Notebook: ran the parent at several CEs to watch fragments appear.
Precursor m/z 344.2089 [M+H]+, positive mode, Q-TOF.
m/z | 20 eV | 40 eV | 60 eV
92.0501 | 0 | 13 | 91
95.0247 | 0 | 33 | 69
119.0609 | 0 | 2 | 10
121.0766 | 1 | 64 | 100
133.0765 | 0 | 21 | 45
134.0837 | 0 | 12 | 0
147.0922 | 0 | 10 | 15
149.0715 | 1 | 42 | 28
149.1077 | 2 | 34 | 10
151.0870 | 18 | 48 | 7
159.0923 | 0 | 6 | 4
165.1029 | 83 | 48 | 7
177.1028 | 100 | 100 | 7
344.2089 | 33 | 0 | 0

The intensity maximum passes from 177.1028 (C10H13N2O+) at low energy to 121.0766 (C7H9N2+) at high energy.
Fragments	177.1028 C10H13N2O+; 165.1029 C9H13N2O+; 151.0870 C8H11N2O+; 149.1077 C9H13N2+; 149.0715 C8H9N2O+; 147.0922 C9H11N2+; 134.0837 C8H10N2+; 133.0765 C8H9N2+
Formula	C18H25N5O2
Smiles	C(NC(=O)c1cnn(CC(C)C)c1)c1cccnc1N1CCOCC1
